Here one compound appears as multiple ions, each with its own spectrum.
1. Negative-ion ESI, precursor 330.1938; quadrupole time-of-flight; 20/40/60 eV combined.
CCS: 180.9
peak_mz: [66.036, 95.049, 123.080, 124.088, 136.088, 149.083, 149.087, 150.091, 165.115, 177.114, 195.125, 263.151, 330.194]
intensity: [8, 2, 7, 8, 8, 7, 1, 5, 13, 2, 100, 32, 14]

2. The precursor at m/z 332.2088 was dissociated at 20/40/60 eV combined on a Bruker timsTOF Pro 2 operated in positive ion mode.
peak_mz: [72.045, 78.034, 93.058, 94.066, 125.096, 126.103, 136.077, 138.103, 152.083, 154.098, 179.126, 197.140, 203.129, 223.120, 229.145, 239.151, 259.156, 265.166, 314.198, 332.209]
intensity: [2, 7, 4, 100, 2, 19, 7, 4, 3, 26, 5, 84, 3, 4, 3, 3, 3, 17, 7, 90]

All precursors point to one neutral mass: 331.2011 from 330.1938 as [M-H]-, 331.2015 from 332.2088 as [M+H]+.
formula	C17H25N5O2
fragments	from the [M+H]+ precursor, 265.166 C13H21N4O2+, 197.140 C9H17N4O+, 154.098 C7H12N3O+, 126.103 C6H12N3+, 94.066 C6H8N+
smiles	CCCc1n[nH]c(C2CN(C(=O)CC(C)n3cccc3)CCO2)n1
